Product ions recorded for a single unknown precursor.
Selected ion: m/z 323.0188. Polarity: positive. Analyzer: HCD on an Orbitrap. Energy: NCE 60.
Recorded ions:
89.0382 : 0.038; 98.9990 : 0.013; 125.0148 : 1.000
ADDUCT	[M+H]+
FRAGMENTS	125.0148 C7H6Cl+; 89.0382 C7H5+
DIAGNOSTIC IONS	125.0148 = chlorobenzyl
FORMULA	C13H11ClN4S2
GROUPS	nitrile, thioether, benzene ring, pyrimidine, aryl chloride
SMILES	CSc1nc(N)nc(SCc2ccccc2Cl)c1C#N
